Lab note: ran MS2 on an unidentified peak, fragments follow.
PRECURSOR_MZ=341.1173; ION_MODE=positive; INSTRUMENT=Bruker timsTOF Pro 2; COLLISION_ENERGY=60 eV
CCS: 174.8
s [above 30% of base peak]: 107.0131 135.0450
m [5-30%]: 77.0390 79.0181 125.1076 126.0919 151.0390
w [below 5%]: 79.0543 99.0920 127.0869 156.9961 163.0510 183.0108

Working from [M+H]+: M = 341.1173 - 1.0073 = 340.1100 Da.
formula_candidates=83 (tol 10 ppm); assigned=C15H20N2O5S; error=+2.1 ppm; rdbe=7
Identify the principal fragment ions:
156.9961 C6H5O3S+, loss of C9H16N2O2
135.0450 C8H7O2+, loss of C7H14N2O3S
127.0869 C6H11N2O+, loss of C9H10O4S
126.0919 C7H12NO+, loss of C8H9NO4S
125.1076 C7H13N2+, loss of C8H8O5S
107.0131 C6H3O2+, loss of C9H18N2O3S
99.0920 C5H11N2+, loss of C10H10O5S
79.0181 C5H3O+, loss of C10H18N2O4S
77.0390 C6H5+, loss of C9H16N2O5S; phenyl
Pretty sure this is CN1CCN(S(=O)(=O)c2ccc3c(c2)OCCO3)C(C)(C)C1=O - formula checks out as C15H20N2O5S.
